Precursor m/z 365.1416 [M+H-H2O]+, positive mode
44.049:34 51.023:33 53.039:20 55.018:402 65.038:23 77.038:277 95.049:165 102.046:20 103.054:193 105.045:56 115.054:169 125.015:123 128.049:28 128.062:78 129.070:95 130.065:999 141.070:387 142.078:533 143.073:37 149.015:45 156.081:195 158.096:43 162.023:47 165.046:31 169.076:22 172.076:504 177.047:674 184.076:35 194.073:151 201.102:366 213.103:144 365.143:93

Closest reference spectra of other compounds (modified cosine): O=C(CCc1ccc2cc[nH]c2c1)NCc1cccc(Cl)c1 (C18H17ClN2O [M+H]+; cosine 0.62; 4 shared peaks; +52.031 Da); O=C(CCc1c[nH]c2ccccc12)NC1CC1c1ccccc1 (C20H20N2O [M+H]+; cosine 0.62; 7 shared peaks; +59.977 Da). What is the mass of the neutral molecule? 382.1448. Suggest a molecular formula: C22H23ClN2O2. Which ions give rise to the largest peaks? 177.047 C11H10Cl+; 172.076 C11H10NO+; 142.078 C11H10+; 130.065 C9H8N+; 55.018 C3H3O+. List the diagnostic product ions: 130.065 = indolylmethyl (quinolinium), 77.038 = phenyl. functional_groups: amide; alcohol; benzene ring; indole; piperidine; aryl chloride. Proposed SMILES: O=C(CCc1c[nH]c2ccccc12)N1CCC(O)(c2ccc(Cl)cc2)CC1. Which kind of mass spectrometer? Orbitrap ID-X, MSn scans merged into one pseudo-MS2. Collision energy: merged NCE 20/30/40/60.
